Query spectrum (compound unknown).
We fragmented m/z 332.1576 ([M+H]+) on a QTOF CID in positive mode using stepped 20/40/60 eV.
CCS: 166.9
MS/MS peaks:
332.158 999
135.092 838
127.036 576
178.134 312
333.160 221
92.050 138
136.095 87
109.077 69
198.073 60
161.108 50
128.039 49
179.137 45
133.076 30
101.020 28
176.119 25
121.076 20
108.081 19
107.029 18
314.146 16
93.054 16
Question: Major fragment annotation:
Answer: 178.134 C10H16N3+, 135.092 C8H11N2+, 127.036 C7H5F2+
Question: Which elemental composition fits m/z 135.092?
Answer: C8H11N2+
Question: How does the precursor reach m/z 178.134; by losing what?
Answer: C8H4F2O
Question: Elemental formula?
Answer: C18H19F2N3O
Question: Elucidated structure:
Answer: Cc1ccnc(N2CCN(C(=O)Cc3ccc(F)c(F)c3)CC2)c1
Question: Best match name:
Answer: 2-(3,4-difluorophenyl)-1-[4-(4-methylpyridin-2-yl)piperazin-1-yl]ethan-1-one
